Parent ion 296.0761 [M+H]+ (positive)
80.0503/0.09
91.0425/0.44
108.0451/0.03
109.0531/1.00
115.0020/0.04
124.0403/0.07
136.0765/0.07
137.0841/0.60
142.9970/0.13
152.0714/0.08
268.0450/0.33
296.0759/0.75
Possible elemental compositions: C9H10ClN9O (-2.9 ppm), C14H14FNO3S (+3.3 ppm), C14H9N5O3 (-5.8 ppm), C10H18Cl2F3NO (-9.9 ppm); 46 CHNOPSFCl formulas within 10 ppm. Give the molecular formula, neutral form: C14H14FNO3S. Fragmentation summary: 268.0450 C12H11FNO3S+, 142.9970 C6H4FOS+, 137.0841 C8H11NO+, 115.0020 C5H4FS+. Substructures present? sulfone; benzene ring; pyridine; aryl fluoride. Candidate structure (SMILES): CCOc1cccc(CS(=O)(=O)c2ccccc2F)n1. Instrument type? Bruker timsTOF Pro 2. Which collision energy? 20/40/60 eV combined. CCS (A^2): 160.4.
